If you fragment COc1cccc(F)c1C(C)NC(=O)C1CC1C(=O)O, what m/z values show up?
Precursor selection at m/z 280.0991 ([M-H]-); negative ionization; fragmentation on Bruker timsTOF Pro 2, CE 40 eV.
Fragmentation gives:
m/z,rel. int.
66.0358,2
67.0199,3
75.0246,18
95.0311,100
110.0250,4
110.0277,5
111.0238,9
111.0266,3
117.0363,7
135.0455,8
137.0410,56
145.0325,4
Ion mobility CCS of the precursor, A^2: 164.8
